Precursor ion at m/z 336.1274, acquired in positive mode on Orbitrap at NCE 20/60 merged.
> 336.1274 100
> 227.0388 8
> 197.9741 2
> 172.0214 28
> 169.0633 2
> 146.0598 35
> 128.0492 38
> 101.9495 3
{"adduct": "[M+H]+", "candidate_formulas": "C18H17N5S (-1.0 ppm), C9H23ClFN5O3S (+2.1 ppm), C17H21NO4S (+3.0 ppm); 27 CHNOPSFCl formulas within 5 ppm", "formula": "C18H17N5S", "name": "2-(3-cyclohexyl[1,2,4]triazolo[3,4-b][1,3,4]thiadiazol-6-yl)quinoline", "smiles": "c1ccc2nc(-c3nn4c(C5CCCCC5)nnc4s3)ccc2c1"}
